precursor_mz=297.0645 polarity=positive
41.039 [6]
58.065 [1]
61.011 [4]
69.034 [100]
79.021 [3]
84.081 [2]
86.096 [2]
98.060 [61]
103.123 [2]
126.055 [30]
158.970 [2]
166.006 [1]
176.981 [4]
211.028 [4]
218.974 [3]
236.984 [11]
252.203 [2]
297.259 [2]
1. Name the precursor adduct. [M+H]+
2. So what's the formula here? C13H13ClN2O4
3. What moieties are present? carboxylic acid; amide; benzene ring; aryl chloride
4. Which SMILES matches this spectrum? O=C(CNC(=O)C1CC1)Nc1ccc(Cl)c(C(=O)O)c1
5. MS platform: Orbitrap ID-X, MSn scans merged into one pseudo-MS2
6. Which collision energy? stepped or merged NCE 20/30/40/60
